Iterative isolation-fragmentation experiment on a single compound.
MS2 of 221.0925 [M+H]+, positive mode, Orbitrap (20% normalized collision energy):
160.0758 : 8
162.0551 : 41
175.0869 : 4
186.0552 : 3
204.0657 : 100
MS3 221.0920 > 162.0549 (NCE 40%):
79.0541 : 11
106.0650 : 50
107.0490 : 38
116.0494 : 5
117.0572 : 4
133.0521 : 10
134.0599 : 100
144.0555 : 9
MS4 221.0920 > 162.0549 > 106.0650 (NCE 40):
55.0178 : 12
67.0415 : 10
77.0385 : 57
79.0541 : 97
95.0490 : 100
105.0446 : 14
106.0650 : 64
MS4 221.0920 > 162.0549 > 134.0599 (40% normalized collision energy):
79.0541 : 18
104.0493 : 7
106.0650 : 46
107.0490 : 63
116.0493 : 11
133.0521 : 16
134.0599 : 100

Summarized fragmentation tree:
C11H13N2O3+ -(C2H5NO)-> C9H8NO2+ -(C2O2)-> C7H8N+
C11H13N2O3+ -(C2H5NO)-> C9H8NO2+ -(CO)-> C8H8NO+
Give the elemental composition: C11H12N2O3
Enter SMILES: NC(Cc1c[nH]c2ccc(O)cc12)C(=O)O
Substance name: 5-hydroxy-L-tryptophan
Organisms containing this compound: Homo sapiens
